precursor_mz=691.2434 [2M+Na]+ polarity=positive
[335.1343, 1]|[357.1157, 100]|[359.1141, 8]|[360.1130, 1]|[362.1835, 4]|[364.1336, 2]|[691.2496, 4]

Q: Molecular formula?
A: C16H19FN4OS
Q: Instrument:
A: Bruker timsTOF Pro 2
Q: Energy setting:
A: 20 eV
Q: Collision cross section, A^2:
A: 264.8
